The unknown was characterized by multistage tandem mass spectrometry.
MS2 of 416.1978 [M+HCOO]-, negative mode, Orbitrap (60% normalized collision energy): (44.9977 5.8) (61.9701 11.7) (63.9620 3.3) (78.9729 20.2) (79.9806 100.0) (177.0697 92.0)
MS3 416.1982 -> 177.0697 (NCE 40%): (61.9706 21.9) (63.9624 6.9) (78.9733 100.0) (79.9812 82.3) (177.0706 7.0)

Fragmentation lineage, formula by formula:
C17H30N5O5S- -(C11H17N3O3)-> C6H13N2O2S-
Question: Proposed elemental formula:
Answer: C16H29N5O3S
Question: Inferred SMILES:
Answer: CCc1nn(C)c(CC)c1CNC(=O)N1CCC(CS(N)(=O)=O)CC1
